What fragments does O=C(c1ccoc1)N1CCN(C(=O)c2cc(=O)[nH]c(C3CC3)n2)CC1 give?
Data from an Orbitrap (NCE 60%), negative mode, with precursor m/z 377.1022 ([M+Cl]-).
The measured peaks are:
ion 41.9983: 16 CNO-
ion 66.0348: 14 C4H4N-
ion 135.0566: 100 C7H7N2O-
ion 160.0522: 10 C8H6N3O-
ion 204.0782: 30 C10H10N3O2-
ion 229.1100: 8 C12H13N4O-
